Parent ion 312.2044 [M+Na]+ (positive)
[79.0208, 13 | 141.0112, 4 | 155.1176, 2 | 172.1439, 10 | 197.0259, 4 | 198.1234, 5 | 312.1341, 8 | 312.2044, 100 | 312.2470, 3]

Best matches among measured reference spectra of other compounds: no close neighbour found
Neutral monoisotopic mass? 289.2154
Which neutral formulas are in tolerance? C17H27N3O (-0.8 ppm), C10H24FN9 (+4.5 ppm), C14H28FN3O2 (-4.8 ppm)
What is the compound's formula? C17H27N3O
What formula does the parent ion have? C17H27N3NaO+
Functional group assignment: amide; pyrazole
Give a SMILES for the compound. C1CCCCC1CN(C)C(=O)Cn1cc(C2CCC2)cn1
Instrument: Orbitrap ID-X
Collision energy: NCE 20%
